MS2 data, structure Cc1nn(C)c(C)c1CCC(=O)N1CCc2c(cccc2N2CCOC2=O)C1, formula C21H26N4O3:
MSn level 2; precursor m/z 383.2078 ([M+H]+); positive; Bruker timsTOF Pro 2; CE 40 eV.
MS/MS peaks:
tall [>30%]: 123.092. medium [5-30%]: 165.103; 202.087; 219.113; 383.208. short [<5%]: 158.097; 190.087.
